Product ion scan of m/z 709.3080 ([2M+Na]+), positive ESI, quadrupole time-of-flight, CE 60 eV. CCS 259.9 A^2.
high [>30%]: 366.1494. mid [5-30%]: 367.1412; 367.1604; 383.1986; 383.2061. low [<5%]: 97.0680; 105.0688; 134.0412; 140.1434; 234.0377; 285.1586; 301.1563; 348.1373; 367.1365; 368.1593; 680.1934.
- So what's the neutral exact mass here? 343.1584
- Ion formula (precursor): C40H44F2N2NaO6+
- Annotated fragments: 348.1373 C20H20FNNaO2+
- What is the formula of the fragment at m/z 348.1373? C20H20FNNaO2+
- What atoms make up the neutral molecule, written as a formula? C20H22FNO3
- DBE: 10
- What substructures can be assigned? amide; alcohol; benzene ring; aryl fluoride
- Which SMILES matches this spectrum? C1CC(NC(=O)c2cccc(COc3cccc(F)c3)c2)CCC1O
